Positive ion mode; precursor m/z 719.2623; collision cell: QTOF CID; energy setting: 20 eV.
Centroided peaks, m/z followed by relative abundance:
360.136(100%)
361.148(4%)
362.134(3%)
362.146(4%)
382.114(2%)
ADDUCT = [2M+H]+
FORMULA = C18H18FN3O4
